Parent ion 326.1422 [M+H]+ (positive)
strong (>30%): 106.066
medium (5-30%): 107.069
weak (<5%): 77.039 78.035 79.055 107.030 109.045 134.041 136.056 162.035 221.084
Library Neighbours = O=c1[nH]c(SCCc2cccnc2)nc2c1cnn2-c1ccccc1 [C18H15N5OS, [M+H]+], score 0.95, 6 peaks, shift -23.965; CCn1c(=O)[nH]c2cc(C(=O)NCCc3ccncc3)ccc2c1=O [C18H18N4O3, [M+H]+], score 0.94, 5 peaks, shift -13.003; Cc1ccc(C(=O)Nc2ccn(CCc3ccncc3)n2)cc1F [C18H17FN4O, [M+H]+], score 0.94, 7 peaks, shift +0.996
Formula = C17H16FN5O
Smiles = C(=O)(c1cn(-c2ccc(F)cc2)nn1)N(C)CCc1ccncc1
Instrument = Bruker timsTOF Pro 2
Collision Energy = stepped 20/40/60 eV
Ccs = 181.6
